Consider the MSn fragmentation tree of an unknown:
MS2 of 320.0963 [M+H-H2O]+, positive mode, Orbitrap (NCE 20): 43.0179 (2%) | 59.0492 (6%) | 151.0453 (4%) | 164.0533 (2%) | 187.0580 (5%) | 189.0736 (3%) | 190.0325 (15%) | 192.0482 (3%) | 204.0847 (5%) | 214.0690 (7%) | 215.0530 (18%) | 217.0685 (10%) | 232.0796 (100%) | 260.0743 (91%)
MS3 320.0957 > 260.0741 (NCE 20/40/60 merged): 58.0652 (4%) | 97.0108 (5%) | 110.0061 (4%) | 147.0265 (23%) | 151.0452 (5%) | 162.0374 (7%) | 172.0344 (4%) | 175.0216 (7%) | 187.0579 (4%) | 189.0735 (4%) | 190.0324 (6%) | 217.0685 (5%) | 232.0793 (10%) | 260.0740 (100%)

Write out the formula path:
C16H18NO4S+ -(C2H4O2)-> C14H14NO2S+
Formula: C16H19NO5S
Smiles: CC(=O)OC(C)(C)C(=O)NCC(O)(c1ccco1)c1cccs1
